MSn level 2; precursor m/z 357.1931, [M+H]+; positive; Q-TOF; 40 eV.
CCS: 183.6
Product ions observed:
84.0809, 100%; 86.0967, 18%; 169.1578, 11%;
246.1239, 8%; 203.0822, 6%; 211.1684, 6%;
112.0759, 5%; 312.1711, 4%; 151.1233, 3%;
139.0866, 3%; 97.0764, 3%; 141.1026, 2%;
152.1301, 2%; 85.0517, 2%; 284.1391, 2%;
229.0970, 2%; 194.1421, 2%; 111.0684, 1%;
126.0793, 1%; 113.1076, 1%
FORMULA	C19H24N4O3
SMILES	N#Cc1ccccc1OCC(=O)N1CCN(C2CCCCNC2=O)CC1
